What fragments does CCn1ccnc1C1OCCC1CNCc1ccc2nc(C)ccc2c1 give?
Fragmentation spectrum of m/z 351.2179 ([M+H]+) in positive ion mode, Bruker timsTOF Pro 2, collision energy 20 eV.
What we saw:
m/z          intensité    attribution
======================================
156.0813     21           C11H10N+
167.1183     70           C9H15N2O+
185.1080     4            C12H13N2+
322.1916     8            C20H24N3O+
351.2185     100          C21H27N4O+
